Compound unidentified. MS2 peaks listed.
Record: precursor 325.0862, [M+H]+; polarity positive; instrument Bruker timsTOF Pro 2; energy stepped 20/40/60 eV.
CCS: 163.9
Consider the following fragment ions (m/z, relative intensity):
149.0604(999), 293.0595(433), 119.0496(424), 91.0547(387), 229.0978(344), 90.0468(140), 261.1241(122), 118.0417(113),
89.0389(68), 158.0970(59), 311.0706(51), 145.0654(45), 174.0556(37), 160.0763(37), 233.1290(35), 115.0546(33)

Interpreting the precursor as [M+H]+ gives M = 325.0862 - 1.0073, i.e. 324.0789 Da.
Q: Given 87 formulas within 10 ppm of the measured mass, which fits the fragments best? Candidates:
C12H10F2N6O3 +2.1 ppm, 85%
C14H16N2O5S +2.9 ppm, 100%
C16H13N4O2P +4.0 ppm, 95%
Note: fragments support C14H16N2O5S best. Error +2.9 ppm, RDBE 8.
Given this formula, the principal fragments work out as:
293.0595 C13H13N2O4S+, loss of methanol (CH4O)
149.0604 C9H9O2+, loss of C5H8N2O3S
119.0496 C8H7O+, loss of C6H10N2O4S
118.0417 C8H6O+, loss of C6H11N2O4S
91.0547 C7H7+, loss of C7H10N2O5S; benzyl/tropylium
90.0468 C7H6+, loss of C7H11N2O5S
89.0389 C7H5+, loss of C7H12N2O5S
Candidate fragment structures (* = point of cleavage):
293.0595 *C(=O)c1cccc(CS(=O)(=O)Nc2onc(C)c2C)c1
149.0604 *Cc1cccc(C(=O)OC)c1
119.0496 *Cc1cccc(C(*)=O)c1
118.0417 *Cc1cccc(C(*)=O)c1
Match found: C14H16N2O5S / c1ccc(C(=O)OC)cc1CS(=O)(=O)Nc1onc(C)c1C
